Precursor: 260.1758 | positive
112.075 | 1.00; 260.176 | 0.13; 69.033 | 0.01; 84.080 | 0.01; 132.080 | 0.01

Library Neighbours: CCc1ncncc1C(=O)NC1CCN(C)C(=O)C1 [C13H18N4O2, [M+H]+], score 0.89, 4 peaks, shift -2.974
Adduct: [M+H]+
Formula: C15H21N3O
Fragments: 112.075 C6H10NO+
Rdbe: 7
Smiles: O=C1CCCN1CCN1CCCC1c1cccnc1
Name: 1-{2-[2-(pyridin-3-yl)pyrrolidin-1-yl]ethyl}pyrrolidin-2-one
Instrument: Orbitrap ID-X
Collision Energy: NCE 30
